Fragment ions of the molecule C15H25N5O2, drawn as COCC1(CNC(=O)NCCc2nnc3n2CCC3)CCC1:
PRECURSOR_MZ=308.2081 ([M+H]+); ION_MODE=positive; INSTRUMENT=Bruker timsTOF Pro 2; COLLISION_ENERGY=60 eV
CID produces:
79.055 ... 37
81.070 ... 36
83.061 ... 32
95.048 ... 48
96.056 ... 54
97.040 ... 25
97.077 ... 39
108.056 ... 314
122.072 ... 21
123.079 ... 843
136.087 ... 999
151.062 ... 78
179.093 ... 520
CCS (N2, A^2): 180.4
